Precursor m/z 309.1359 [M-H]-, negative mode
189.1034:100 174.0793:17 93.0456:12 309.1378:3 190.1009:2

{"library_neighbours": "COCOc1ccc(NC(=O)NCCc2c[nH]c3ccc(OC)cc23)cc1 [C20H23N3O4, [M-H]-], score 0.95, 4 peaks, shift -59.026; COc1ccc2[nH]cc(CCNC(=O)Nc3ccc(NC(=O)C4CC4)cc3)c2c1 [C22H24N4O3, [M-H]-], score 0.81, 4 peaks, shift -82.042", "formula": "C17H18N4O2", "fragments": "189.1034 C11H13N2O-; 174.0793 C10H10N2O-; 93.0456 C5H5N2-", "smiles": "COc1ccc2[nH]cc(CCNC(=O)Nc3cccnc3)c2c1", "instrument": "Bruker timsTOF Pro 2", "collision_energy": "20 eV", "ccs": "187.9"}
